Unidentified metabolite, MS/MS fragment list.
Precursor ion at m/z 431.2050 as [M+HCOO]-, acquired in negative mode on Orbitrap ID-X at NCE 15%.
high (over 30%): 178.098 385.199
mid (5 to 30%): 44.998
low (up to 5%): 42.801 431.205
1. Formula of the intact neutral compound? C19H26N6O3
2. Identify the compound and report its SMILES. Cn1cc(C2OCCCC2NC(=O)Nc2ccc(N3CCOCC3)nc2)cn1
